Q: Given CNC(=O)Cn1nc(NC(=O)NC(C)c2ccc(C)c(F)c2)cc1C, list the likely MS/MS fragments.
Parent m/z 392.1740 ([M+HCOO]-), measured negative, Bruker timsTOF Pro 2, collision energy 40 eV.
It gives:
81.046 2
95.049 41
108.057 53
109.044 3
110.072 31
136.052 14
167.094 100
168.091 2
178.069 2
193.073 5
